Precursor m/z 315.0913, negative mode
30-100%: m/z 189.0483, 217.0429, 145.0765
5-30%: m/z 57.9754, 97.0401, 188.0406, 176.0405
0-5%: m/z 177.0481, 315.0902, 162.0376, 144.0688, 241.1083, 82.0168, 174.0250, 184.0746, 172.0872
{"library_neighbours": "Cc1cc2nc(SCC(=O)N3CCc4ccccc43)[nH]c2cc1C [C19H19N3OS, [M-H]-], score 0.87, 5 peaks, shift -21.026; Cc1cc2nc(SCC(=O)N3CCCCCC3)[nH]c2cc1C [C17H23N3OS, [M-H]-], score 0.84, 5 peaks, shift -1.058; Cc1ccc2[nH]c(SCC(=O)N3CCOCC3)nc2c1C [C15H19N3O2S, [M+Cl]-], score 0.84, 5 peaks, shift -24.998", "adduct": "[M-H]-", "formula": "C15H16N4O2S", "smiles": "Cc1cc(NC(=O)CSc2nc3cc(C)c(C)cc3[nH]2)no1", "name": "2-[(5,6-dimethyl-1H-benzimidazol-2-yl)sulfanyl]-N-(5-methyl-1,2-oxazol-3-yl)acetamide", "instrument": "Orbitrap ID-X, MSn scans merged into one pseudo-MS2", "collision_energy": "stepped or merged NCE 15/20/40/60"}
